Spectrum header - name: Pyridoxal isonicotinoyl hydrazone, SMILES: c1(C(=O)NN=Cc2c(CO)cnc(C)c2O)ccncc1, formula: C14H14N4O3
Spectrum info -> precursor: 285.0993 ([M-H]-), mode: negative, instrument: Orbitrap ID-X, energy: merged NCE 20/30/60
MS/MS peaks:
m/z 285.099, height 88, ion C14H13N4O3-; m/z 267.088, height 2, ion C14H11N4O2-; m/z 247.064, height 4; m/z 163.051, height 48, ion C8H7N2O2-; m/z 150.056, height 3, ion C8H8NO2-; m/z 148.040, height 11, ion C8H6NO2-; m/z 147.056, height 3, ion C8H7N2O-; m/z 138.056, height 2, ion C7H8NO2-; m/z 136.051, height 84, ion C6H6N3O-; m/z 133.041, height 8, ion C7H5N2O-; m/z 132.033, height 2, ion C7H4N2O-; m/z 122.025, height 2, ion C6H4NO2-; m/z 121.040, height 100, ion C6H5N2O-; m/z 117.046, height 3, ion C7H5N2-; m/z 108.045, height 4, ion C6H6NO-; m/z 103.030, height 5, ion C6H3N2-; m/z 57.009, height 6; m/z 41.998, height 68, ion CNO-
